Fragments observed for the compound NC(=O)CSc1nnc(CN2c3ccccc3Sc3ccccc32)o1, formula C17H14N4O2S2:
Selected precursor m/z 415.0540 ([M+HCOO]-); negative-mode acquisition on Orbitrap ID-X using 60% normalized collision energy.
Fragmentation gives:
41.998[7]  44.998[100]  56.980[2]  57.975[8]  88.993[6]  128.999[10]  130.007[6]  198.037[3]
